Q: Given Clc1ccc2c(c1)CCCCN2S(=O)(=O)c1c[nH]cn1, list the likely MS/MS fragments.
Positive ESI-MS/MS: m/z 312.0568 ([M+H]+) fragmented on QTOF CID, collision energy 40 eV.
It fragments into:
122.007 5
131.073 3 C9H9N+
146.097 8 C10H12N+
152.026 11 C8H7ClN+
153.034 13
165.978 5
166.042 31 C9H9ClN+
180.058 28 C10H11ClN+
181.066 100
193.973 10
194.976 13
195.970 12
